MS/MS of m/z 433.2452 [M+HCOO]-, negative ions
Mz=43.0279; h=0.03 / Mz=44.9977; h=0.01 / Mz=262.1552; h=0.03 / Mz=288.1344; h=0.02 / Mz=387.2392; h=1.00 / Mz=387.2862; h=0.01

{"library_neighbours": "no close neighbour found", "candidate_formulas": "C19H34F2N4S (-0.6 ppm), C16H33ClN8O (+1.1 ppm), C21H32N4O3 (-1.1 ppm), C21H35ClF2N2 (+3.4 ppm), C18H33FN4O4 (-4.1 ppm); 17 CHNOPSFCl formulas within 5 ppm", "formula": "C21H32N4O3", "fragments": "387.2392 C21H31N4O3-; 262.1552 C14H20N3O2-", "smiles": "CC(C)(C)C(=O)Nc1ccc(C(=O)NCCNC(=O)NC2CCCCC2)cc1", "instrument": "Orbitrap ID-X", "collision_energy": "20% (normalized)"}
